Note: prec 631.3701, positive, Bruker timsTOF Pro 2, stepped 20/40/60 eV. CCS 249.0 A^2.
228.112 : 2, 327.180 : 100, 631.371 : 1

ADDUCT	[2M+Na]+
NEUTRAL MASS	304.1899
FORMULA	C16H24N4O2
PRECURSOR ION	C32H48N8NaO4+
FRAGMENTS	327.180 C16H24N4NaO2+
SMILES	C1(CNC(=O)C2(NC(=O)Cc3cc(C)[nH]n3)CCCC2)CC1
